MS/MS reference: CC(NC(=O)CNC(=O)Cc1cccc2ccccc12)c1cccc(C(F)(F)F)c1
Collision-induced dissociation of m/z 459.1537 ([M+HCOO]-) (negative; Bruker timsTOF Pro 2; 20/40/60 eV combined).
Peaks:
peaks <- data.frame(mass = c(141.071, 145.027, 167.050, 230.068, 245.091, 271.070, 413.148),
  int = c(7, 9, 3, 9, 90, 23, 100),
  ann = c("C11H9-", "C7H4F3-", "C12H7O-", NA, "C11H12F3N2O-", "C12H10F3N2O2-", "C23H20F3N2O2-"))
CCS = 204.3
